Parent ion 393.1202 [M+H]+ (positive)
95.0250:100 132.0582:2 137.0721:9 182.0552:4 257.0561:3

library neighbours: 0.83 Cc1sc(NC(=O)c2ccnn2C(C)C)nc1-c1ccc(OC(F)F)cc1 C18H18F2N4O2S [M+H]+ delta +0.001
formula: C18H18F2N4O2S
smiles: O=C(Nc1nc(-c2ccc(OC(F)F)cc2)c(C)s1)c1ccn(C(C)C)n1
name: N-{4-[4-(difluoromethoxy)phenyl]-5-methyl-1,3-thiazol-2-yl}-1-(propan-2-yl)-1H-pyrazole-3-carboxamide
instrument: Bruker timsTOF Pro 2
collision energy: 60 eV
ccs: 198.6
